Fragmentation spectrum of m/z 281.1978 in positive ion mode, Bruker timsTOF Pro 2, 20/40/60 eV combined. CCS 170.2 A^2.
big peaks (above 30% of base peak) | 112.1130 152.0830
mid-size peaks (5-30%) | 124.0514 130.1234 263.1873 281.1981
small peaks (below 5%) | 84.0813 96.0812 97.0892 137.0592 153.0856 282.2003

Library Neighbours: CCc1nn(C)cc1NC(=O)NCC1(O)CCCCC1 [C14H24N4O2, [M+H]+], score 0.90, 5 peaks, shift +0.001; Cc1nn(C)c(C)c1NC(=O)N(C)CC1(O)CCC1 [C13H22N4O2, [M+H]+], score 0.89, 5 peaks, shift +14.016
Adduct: [M+H]+
Candidate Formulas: C11H25FN4O3 (-1.9 ppm), C14H24N4O2 (+2.1 ppm), C12H29N2O3P (-3.8 ppm), C11H28N4O2S (-9.9 ppm); 7 CHNOPSFCl formulas within 10 ppm
Formula: C14H24N4O2
Groups: alcohol; urea; pyrrolidine; pyrazole
Smiles: OC(C)(C)C1CCCN1C(=O)Nc1cn(C)nc1CC
